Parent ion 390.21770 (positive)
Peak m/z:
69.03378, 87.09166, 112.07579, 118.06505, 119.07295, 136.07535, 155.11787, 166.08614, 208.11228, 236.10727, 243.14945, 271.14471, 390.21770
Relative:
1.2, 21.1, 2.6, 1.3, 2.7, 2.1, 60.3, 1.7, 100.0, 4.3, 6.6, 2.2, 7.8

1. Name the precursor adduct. [M+H]+
2. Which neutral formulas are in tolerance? C15H29FN7O2P (0.0 ppm), C24H27N3O2 (+0.2 ppm), C18H32ClF4NO (-1.1 ppm), C16H31N5O4S (+1.9 ppm); 31 CHNOPSFCl formulas within 5 ppm
3. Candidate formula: C24H27N3O2
4. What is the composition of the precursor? C24H28N3O2+
5. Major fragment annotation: 243.14945 C15H19N2O+, 236.10727 C16H14NO+, 208.11228 C15H14N+, 155.11787 C8H15N2O+, 87.09166 C4H11N2+
6. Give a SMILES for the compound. O=C(C1CC1)N1CCN(C(=O)C(c2ccccc2)N2CCc3ccccc32)CC1
7. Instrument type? Orbitrap ID-X
8. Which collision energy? 30% (normalized)
